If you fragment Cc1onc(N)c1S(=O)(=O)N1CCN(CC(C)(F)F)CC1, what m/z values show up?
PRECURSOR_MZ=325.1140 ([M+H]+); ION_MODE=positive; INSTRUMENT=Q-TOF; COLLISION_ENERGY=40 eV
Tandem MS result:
102.0722 100 C5H9FN+
99.0927 91 C5H11N2+
122.0785 78 C5H10F2N+
144.1065 40 C7H13FN2+
163.1052 23 C7H13F2N2+
161.0893 11 C7H11F2N2+
120.0633 10 C5H8F2N+
161.0026 5
165.1206 5 C7H15F2N2+
82.0664 5 C5H8N+
134.0785 4 C6H10F2N+
98.0847 3 C5H10N2+
124.1001 3 C7H12N2+
Collision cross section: 167.4
